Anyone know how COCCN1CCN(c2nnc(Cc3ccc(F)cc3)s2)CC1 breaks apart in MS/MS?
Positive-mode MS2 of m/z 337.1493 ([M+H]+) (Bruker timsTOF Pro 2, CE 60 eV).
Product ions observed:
pk 262.081 0.03;
pk 236.066 0.05;
pk 134.041 0.27;
pk 124.088 0.03;
pk 109.046 1.00;
pk 107.029 0.03;
pk 97.077 0.04;
pk 83.030 0.05
CCS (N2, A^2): 184.0
